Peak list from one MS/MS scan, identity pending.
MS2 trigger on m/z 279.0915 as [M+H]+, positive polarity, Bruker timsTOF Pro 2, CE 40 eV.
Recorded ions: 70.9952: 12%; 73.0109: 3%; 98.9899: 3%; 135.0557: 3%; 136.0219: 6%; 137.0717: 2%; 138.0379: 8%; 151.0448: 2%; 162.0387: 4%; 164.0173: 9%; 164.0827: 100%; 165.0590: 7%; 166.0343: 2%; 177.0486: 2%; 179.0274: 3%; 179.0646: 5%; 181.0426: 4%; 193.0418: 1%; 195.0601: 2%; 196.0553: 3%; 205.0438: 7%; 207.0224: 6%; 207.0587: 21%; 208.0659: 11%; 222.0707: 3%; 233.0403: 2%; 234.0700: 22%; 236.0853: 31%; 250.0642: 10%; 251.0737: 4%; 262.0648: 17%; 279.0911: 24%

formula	C12H14N4O2S
smiles	Cc1nc(-c2c(C)c(C)nn(C)c2=O)sc1C(N)=O
name	4-methyl-2-(2,5,6-trimethyl-3-oxo-2,3-dihydropyridazin-4-yl)-1,3-thiazole-5-carboxamide
